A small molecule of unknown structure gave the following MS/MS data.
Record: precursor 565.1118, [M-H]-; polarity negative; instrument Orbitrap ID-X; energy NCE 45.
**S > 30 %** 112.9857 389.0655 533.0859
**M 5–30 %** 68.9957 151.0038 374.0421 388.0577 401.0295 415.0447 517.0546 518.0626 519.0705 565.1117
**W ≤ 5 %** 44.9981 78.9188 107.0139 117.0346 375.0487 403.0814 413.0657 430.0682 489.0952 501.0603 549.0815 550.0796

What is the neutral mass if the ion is [M-H]-? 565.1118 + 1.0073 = 566.1191 Da.
419 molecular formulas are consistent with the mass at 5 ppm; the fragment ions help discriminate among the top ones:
C25H18F3N8O3P -0.1 ppm, 49%
C13H34Cl2FN8O5PS2 -0.3 ppm, 44%
C26H26ClF3N4OS2 +0.4 ppm, 44%
C18H28Cl2F3N6O5P +0.5 ppm, 45%
C32H22O10 -3.9 ppm, 69%
C32H22O10 was retained as the molecular formula: -3.9 ppm, RDBE 22, best fragment agreement.
With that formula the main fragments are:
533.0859 C31H17O9-, loss of methanol (CH4O)
519.0705 C30H15O9-, loss of C2H6O
518.0626 C30H14O9-, loss of C2H7O
517.0546 C30H13O9-, loss of C2H8O
151.0038 C7H3O4-, loss of C25H18O6; flavonoid A-ring RDA ion (1,3A-)
Which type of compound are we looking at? Phenylpropanoids and polyketides > Flavonoids > Biflavonoids and polyflavonoids
Annotated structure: Ginkgetin (C32H22O10), COc1cc(O)c2c(=O)cc(-c3ccc(OC)c(-c4c(O)cc(O)c5c(=O)cc(-c6ccc(O)cc6)oc45)c3)oc2c1
